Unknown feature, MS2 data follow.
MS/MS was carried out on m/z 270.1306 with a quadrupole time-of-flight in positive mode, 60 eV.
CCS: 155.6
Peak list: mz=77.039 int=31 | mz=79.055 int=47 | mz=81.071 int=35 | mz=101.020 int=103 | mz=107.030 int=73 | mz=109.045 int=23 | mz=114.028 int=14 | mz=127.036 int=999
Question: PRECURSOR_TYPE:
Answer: [M+H]+
Question: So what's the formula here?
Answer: C14H17F2NO2
Question: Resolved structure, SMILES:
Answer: CC(CO)(NC(=O)Cc1cccc(F)c1F)C1CC1
